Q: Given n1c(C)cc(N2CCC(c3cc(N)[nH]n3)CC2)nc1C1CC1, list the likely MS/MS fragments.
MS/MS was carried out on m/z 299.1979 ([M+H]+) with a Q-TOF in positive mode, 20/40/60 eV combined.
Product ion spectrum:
major [over 30%]:
299.1982
moderate [5 to 30%]:
133.0766, 150.1034, 162.1032
minor [up to 5%]:
68.0496, 96.0562, 135.0919, 148.0875, 176.1188, 215.1292
CCS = 178.2
